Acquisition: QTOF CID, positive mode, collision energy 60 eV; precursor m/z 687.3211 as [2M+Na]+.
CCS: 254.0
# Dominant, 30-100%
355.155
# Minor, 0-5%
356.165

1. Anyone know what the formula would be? C17H24N4OS
2. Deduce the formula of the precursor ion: C34H48N8NaO2S2+
